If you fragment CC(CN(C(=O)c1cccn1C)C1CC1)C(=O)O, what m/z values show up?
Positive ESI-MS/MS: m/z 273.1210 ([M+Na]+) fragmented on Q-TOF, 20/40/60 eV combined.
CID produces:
strong (>30%): 273.122 148.074
medium (5-30%): 148.038 108.045
weak (<5%): 217.064 204.064
CCS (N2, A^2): 164.3
